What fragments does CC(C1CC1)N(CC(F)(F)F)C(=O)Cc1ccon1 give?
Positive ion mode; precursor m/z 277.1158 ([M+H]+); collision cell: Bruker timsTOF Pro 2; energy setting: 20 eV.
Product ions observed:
strong (>30%): 110.0244 209.0539
medium (5-30%): 82.0298
weak (<5%): 69.0709 100.0377 191.0442 277.1160
Ion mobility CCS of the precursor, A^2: 157.8
